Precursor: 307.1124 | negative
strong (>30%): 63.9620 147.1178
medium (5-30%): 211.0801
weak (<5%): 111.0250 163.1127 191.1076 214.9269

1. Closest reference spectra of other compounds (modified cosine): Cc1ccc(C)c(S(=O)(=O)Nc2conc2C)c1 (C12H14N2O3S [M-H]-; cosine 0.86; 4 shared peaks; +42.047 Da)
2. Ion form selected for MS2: [M-H]-
3. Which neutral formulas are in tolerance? C13H14F2N6O (-0.1 ppm), C15H20N2O3S (+0.7 ppm), C15H18ClFN4 (-2.4 ppm), C9H21N6O2PS (+4.0 ppm); 20 CHNOPSFCl formulas within 5 ppm
4. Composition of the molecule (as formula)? C15H20N2O3S
5. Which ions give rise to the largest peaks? 211.0801 C11H15O2S-; 147.1178 C11H15-; 63.9620 O2S-
6. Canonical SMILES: Cc1ccc(C(C)(C)C)cc1S(=O)(=O)Nc1cnoc1C
7. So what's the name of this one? 5-tert-butyl-2-methyl-N-(5-methyl-1,2-oxazol-4-yl)benzene-1-sulfonamide
8. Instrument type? Orbitrap ID-X
9. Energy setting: 60% (normalized)
